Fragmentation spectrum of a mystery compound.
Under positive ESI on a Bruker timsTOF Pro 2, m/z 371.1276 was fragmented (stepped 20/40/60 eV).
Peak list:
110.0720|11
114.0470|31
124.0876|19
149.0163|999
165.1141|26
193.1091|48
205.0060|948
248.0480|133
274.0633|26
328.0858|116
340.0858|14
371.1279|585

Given [M+H]+, one obtains M = 371.1276 - 1.0073 = 370.1203 Da.
formula_candidates=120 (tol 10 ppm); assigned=C19H19ClN4O2; error=+1.8 ppm; rdbe=12
Fragment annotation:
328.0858 C17H15ClN3O2+, loss of C2H5N
248.0480 C13H11ClNO2+, loss of C6H9N3
205.0060 C11H6ClO2+, loss of C8H14N4
193.1091 C9H13N4O+, loss of C10H7ClO
149.0163 C9H6Cl+, loss of C10H14N4O2
114.0470 C9H6+, loss of C10H14ClN4O2
Taken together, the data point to c1c(N2CCN(C(=O)c3ccc(-c4ccccc4Cl)o3)CC2)cnn1C (C19H19ClN4O2).
